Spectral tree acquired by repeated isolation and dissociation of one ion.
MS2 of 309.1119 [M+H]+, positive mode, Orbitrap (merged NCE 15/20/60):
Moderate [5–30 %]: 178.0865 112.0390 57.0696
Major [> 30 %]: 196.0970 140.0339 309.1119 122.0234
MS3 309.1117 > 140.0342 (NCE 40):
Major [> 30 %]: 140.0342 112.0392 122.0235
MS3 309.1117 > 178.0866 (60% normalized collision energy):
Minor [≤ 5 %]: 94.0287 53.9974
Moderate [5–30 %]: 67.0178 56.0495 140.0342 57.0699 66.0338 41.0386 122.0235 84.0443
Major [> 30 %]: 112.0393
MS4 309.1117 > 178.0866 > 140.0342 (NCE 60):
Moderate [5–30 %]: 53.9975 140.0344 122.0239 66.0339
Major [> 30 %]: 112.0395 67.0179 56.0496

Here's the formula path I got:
C14H18ClN4O2+ -(C4H6ClN3)-> C10H12NO2+
Formula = C14H17ClN4O2
Smiles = Cc1[nH]nc(NC(=O)c2cccn(CC(C)C)c2=O)c1Cl
